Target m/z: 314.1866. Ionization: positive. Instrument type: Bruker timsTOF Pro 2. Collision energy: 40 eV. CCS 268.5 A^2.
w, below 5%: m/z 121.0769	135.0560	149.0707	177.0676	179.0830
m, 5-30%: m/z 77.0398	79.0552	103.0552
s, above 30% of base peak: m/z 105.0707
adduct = [M+H]+
neutral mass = 313.1790
diagnostic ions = 77.0398 = phenyl
formula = C18H23N3O2
rdbe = 9
smiles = c12[nH]nc(C(=O)N(C)Cc3cccc(C)c3)c1CC(C)OC2C
